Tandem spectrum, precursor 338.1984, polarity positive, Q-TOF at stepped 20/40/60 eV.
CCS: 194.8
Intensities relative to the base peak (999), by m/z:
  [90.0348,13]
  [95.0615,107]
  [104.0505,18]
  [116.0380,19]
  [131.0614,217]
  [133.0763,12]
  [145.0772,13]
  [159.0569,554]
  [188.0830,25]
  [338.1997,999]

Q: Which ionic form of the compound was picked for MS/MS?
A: [M+H]+
Q: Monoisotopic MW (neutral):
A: 337.1903
Q: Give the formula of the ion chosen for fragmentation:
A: C19H24N5O+
Q: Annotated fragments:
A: 159.0569 C9H7N2O+, 131.0614 C8H7N2+, 95.0615 C5H7N2+
Q: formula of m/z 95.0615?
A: C5H7N2+
Q: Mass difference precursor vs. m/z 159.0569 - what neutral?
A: C10H17N3
Q: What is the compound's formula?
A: C19H23N5O
Q: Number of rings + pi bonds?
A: 11
Q: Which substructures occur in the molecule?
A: amide; benzene ring; pyrrolidine; imidazole; pyrazole
Q: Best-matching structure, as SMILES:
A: Cn1cc(C2CN(C(=O)c3ccc4c(c3)ncn4C)CC2(C)C)cn1
